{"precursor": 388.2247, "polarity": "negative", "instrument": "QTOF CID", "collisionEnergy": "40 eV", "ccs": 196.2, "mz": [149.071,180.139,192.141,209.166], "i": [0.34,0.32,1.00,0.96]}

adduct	[M+HCOO]-
formula	C20H29N3O2
precursor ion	C21H30N3O4-
fragments	209.166 C12H21N2O-; 192.141 C12H18NO-; 180.139 C11H18NO-; 149.071 C8H9N2O-
groups	amide, urea, benzene ring
smiles	CC(NC(=O)CCNC(=O)NCc1ccccc1)C1CC2CCC1C2
